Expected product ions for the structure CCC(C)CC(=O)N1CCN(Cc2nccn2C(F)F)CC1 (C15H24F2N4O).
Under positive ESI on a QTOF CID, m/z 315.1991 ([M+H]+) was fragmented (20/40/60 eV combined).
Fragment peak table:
99.092 <410> [C5H11N2+]  142.123 <28> [C8H16NO+]  197.166 <999> [C11H21N2O+]  217.127 <211> [C9H15F2N4+]  315.200 <240> [C15H25F2N4O+]
